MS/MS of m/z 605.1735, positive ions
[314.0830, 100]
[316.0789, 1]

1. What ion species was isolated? [2M+Na]+
2. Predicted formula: C15H17NO3S
3. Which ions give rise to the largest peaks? 314.0830 C15H17NNaO3S+
4. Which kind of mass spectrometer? Bruker timsTOF Pro 2
5. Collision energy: 20 eV
6. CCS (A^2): 246.7
